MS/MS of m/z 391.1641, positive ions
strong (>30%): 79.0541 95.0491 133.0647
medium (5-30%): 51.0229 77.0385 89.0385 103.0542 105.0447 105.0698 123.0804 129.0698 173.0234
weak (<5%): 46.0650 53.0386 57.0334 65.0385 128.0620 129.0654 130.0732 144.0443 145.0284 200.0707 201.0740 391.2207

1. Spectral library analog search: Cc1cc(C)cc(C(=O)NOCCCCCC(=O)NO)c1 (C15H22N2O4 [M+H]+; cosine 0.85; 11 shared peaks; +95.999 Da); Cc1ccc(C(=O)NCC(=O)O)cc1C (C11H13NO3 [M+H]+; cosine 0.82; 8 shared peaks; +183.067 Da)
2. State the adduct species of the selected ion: [M+H]+
3. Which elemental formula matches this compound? C23H22N2O4
4. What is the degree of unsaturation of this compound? 14
5. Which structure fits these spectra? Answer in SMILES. CCc1ccc(C(=O)N2CCN(C(=O)c3coc(=O)c4ccccc34)CC2)cc1
6. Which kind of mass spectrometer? Orbitrap ID-X, MSn scans merged into one pseudo-MS2
7. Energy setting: stepped or merged NCE 20/30/40/60
